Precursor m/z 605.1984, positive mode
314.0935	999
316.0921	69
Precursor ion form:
[2M+Na]+
Give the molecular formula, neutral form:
C14H17N3O2S
Major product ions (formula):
314.0935 C14H17N3NaO2S+
MS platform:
Bruker timsTOF Pro 2
Which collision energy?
40 eV
Collision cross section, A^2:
247.9
